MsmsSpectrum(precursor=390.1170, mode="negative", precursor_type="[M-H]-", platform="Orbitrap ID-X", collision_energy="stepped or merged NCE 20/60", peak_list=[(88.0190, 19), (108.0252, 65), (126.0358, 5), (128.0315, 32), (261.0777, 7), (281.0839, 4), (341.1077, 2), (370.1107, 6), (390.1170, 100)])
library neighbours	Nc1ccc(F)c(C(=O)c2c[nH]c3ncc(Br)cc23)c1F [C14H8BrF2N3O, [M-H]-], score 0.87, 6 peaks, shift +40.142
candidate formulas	C21H15F2N5O (-0.5 ppm), C15H23ClFN5O2S (-0.6 ppm), C18H24F3NOS2 (-2.2 ppm), C16H15F6N5 (+2.8 ppm); 61 CHNOPSFCl formulas within 5 ppm
formula	C21H15F2N5O
fragments	128.0315 C6H4F2N-, 108.0252 C6H3FN-, 88.0190 C6H2N-
groups	ketone; aniline nitrogen; benzene ring; pyridine; pyrimidine; aryl fluoride
smiles	Nc1ccc(F)c(C(=O)c2c[nH]c3ncc(-c4cnc(C5CC5)nc4)cc23)c1F
